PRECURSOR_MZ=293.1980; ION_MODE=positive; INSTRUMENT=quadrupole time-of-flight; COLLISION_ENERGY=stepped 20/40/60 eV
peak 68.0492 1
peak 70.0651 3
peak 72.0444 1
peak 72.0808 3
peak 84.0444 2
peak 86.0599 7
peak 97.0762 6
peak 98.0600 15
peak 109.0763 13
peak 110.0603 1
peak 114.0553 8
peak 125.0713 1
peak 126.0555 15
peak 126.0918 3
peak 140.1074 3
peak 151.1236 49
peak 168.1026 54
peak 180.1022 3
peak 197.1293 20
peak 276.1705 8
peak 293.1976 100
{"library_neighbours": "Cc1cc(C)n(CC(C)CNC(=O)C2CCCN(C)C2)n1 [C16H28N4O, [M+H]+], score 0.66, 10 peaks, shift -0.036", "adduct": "[M+H]+", "formula": "C15H24N4O2", "fragments": "197.1293 C10H17N2O2+, 168.1026 C9H14NO2+, 151.1236 C9H15N2+", "smiles": "Cc1cc(C)n(CC(C)CNC(=O)C2CCC(=O)NC2)n1"}
